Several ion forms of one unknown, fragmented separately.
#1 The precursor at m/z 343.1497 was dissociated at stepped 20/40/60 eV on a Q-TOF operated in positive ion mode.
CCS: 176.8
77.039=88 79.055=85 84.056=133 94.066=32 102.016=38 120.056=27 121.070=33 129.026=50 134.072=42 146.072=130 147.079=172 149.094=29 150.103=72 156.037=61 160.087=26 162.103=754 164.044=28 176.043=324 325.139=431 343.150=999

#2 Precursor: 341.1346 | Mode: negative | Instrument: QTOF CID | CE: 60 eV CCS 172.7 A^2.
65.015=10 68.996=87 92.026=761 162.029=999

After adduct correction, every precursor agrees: 342.1424 from 343.1497 as [M+H]+, 342.1419 from 341.1346 as [M-H]-.
Which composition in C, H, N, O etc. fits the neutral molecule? C14H17F3N6O. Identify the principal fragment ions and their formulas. from the [M-H]- precursor, 162.029 C5H3F3N3-; 68.996 CF3-. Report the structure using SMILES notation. Cn1cnnc1C1CC(O)C(CNc2nccc(C(F)(F)F)n2)C1.
